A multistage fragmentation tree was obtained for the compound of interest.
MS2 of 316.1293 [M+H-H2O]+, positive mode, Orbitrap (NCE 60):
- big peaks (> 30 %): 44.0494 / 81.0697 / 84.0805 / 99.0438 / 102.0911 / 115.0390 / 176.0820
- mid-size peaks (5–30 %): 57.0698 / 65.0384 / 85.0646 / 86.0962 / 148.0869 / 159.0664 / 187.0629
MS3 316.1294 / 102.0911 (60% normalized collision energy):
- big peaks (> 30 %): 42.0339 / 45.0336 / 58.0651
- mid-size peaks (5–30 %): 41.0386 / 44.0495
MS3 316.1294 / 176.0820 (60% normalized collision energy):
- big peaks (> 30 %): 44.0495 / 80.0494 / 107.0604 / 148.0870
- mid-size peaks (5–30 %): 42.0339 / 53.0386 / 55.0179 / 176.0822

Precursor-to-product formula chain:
C16H18N3O4+, minus C11H6N2O3 gives C5H12NO+
C16H18N3O4+, minus C7H8O3 gives C9H10N3O+
Which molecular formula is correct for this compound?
C16H19N3O5
Compound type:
Diazines / Pyrimidines and pyrimidine derivatives
What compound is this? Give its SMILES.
COC1=Cc2c(nc3n(c2=O)C(C)C(=O)NC3(O)C(C)C)OC=C1
